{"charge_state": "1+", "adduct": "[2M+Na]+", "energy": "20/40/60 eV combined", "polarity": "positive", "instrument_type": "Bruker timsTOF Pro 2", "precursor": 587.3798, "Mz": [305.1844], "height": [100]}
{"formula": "C15H26N2O3", "precursor_ion": "C30H52N4NaO6+"}
